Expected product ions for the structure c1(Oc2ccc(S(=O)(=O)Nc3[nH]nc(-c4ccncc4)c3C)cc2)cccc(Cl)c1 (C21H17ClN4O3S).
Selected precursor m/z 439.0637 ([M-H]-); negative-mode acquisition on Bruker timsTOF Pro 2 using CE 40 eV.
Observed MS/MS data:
439.066|16% (C21H16ClN4O3S-)
266.989|100% (C12H8ClO3S-)
219.022|3%
203.027|89% (C12H8ClO-)
126.996|12% (C6H4ClO-)
CCS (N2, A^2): 206.9
